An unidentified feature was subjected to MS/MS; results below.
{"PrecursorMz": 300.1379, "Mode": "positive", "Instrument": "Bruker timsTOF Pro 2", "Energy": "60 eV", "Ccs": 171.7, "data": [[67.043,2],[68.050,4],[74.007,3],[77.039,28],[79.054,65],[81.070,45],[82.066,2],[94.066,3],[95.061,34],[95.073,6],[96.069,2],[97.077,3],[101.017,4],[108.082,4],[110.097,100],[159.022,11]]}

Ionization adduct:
[M+H]+
Neutral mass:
299.1304
Molecular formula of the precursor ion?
C13H22N3O3S+
Assign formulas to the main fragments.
159.022 C5H7N2O2S+, 110.097 C7H12N+, 101.017 C3H5N2S+, 95.073 C6H9N+, 95.061 C5H7N2+, 81.070 C6H9+, 79.054 C6H7+, 77.039 C6H5+
Looking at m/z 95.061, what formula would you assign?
C5H7N2+
Mass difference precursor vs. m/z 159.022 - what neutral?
C8H15NO
What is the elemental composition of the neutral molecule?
C13H21N3O3S
Q: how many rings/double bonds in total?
5
Identify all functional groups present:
sulfonamide; morpholine; imidazole
Please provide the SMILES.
Cc1nc(S(=O)(=O)N2CCOC3(CCCC3)C2)cn1C
